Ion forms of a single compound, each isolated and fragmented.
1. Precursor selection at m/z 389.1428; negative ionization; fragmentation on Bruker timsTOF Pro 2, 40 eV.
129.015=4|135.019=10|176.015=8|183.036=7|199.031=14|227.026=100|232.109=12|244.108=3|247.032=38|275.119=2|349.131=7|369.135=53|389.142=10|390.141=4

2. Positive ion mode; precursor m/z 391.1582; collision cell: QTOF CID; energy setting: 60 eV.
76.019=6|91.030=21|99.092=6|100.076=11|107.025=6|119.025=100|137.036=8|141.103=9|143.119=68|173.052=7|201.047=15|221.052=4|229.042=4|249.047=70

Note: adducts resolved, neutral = 390.1501 from 389.1428 as [M-H]-, 390.1509 from 391.1582 as [M+H]+.
{"formula": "C19H20F2N4O3", "fragments": "from the [M+H]+ precursor, 249.047 C12H7F2N2O2+; 143.119 C7H15N2O+; 141.103 C7H13N2O+; 100.076 C5H10NO+; 91.030 C5H3N2+", "smiles": "O=C(Nc1ccc(Oc2cccc(F)c2F)nc1)N1CCN2CCOCC2C1"}
